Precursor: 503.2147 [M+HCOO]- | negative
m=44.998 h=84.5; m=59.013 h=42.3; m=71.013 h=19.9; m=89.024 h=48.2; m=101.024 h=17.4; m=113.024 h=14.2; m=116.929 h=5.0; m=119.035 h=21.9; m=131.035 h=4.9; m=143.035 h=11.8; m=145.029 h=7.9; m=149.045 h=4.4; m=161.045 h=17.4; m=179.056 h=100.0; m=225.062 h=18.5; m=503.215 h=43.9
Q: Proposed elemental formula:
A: C22H34O10
Q: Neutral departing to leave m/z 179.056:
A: C17H24O6
Q: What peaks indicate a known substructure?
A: 113.024 = hexuronic-acid or hexose ring fragment; 59.013 = acetate or sugar cross-ring ion
Q: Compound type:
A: Prenol lipids
Q: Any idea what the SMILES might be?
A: C=C(C(=O)OC)C1CCC2(C)C(OC3OC(CO)C(O)C(O)C3O)CC(=O)C(C)C2C1O
Q: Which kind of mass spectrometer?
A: Orbitrap ID-X
Q: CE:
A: NCE 15/20/60 merged
